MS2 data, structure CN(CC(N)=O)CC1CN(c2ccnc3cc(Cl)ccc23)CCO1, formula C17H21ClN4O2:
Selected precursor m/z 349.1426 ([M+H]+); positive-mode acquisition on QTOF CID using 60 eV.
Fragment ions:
106.0648, 25
155.0596, 30 C10H7N2+
156.0676, 50 C10H8N2+
163.0192, 27
164.0265, 62 C9H7ClN+
169.0767, 37 C11H9N2+
177.0346, 46
181.0777, 19
182.0837, 28 C12H10N2+
191.0375, 100 C10H8ClN2+
205.0532, 37 C11H10ClN2+
217.0527, 26 C12H10ClN2+
247.0641, 51 C13H12ClN2O+
